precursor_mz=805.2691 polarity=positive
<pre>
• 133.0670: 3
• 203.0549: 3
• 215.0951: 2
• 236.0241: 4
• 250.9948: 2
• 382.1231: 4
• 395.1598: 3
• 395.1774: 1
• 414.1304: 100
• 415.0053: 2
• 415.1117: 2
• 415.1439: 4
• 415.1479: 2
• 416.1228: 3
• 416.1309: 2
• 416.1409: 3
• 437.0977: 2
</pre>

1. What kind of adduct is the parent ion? [2M+Na]+
2. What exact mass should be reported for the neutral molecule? 391.1395
3. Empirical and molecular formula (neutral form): C21H20F3NO3
4. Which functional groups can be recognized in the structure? carboxylic acid; amide; benzene ring; pyrrolidine; trifluoromethyl
5. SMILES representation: O=C(O)C1CN(C(=O)c2ccccc2CCC(F)(F)F)CC1c1ccccc1
6. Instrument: Bruker timsTOF Pro 2
7. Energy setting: 60 eV
8. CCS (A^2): 278.5
